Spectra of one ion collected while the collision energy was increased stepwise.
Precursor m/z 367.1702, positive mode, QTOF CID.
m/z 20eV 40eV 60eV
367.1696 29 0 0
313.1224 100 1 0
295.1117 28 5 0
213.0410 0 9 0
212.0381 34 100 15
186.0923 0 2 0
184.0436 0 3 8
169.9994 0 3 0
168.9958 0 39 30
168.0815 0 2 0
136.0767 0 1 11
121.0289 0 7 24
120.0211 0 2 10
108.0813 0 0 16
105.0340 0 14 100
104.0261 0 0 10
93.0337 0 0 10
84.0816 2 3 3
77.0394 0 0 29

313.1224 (C14H21N2O4S+) is most intense at low collision energy but is overtaken by 105.0340 (C7H5O+) at high collision energy.
1. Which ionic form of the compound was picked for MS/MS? [M+H]+
2. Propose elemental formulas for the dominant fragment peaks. 313.1224 C14H21N2O4S+; 295.1117 C14H19N2O3S+; 212.0381 C9H10NO3S+; 168.9958 C7H5O3S+; 136.0767 C8H10NO+; 121.0289 C7H5O2+; 108.0813 C7H10N+; 105.0340 C7H5O+
3. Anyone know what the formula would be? C18H26N2O4S
4. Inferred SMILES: CN(C)S(=O)(=O)c1cccc(C(=O)N2CCCC(OCC3CC3)C2)c1
